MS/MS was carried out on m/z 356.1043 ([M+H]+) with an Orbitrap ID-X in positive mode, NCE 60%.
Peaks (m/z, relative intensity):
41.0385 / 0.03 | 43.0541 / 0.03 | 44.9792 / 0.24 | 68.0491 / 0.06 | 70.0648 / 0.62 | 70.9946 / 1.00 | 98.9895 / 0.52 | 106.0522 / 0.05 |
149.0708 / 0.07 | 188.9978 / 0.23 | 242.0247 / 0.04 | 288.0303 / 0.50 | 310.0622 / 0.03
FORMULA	C16H16F3N3OS
SMILES	Cc1sc(-c2ccc(C(F)(F)F)cc2)nc1C(=O)N1CCC(N)C1
